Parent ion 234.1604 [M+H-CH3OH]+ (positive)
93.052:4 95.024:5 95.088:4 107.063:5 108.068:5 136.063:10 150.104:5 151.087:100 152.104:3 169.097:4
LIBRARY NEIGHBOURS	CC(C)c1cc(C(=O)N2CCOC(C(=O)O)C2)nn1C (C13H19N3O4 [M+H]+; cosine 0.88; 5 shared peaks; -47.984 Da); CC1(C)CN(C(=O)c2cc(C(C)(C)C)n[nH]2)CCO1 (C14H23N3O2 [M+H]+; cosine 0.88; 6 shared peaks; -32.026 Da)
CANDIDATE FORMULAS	C14H23N3O2 (+1.2 ppm), C7H23N9S (-1.4 ppm), C11H24FN3O3 (-3.1 ppm), C12H28NO3P (-5.1 ppm), C13H28ClNO2 (-5.7 ppm); 7 CHNOPSFCl formulas within 10 ppm
FORMULA	C14H23N3O2
PRECURSOR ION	C13H20N3O+
FRAGMENTS	151.087 C8H11N2O+; 150.104 C8H12N3+; 136.063 C7H8N2O+; 108.068 C6H8N2+; 95.024 C4H3N2O+
GROUPS	amide; methoxy; pyrazole
SMILES	CC(C)(C)c1cc(C(=O)NC2CCC2COC)[nH]n1
INSTRUMENT	Bruker timsTOF Pro 2
COLLISION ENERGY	40 eV
CCS	157.4
